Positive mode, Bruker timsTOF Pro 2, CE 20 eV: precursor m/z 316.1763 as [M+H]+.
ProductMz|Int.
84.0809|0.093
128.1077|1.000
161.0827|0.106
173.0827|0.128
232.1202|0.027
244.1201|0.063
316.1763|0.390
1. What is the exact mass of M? 315.1695
2. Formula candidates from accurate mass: C13H25ClF3N3 (+0.4 ppm), C11H22ClN9 (+1.1 ppm), C16H21N5O2 (-1.6 ppm), C8H23ClFN9O (-2.5 ppm), C14H20F3N5 (+6.2 ppm); 22 CHNOPSFCl formulas within 10 ppm
3. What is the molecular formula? C16H21N5O2
4. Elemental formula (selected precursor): C16H22N5O2+
5. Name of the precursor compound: 2-[(oxan-4-yl)amino]-N-[4-(1H-1,2,4-triazol-1-yl)phenyl]propanamide
6. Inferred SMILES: CC(NC1CCOCC1)C(=O)Nc1ccc(-n2cncn2)cc1
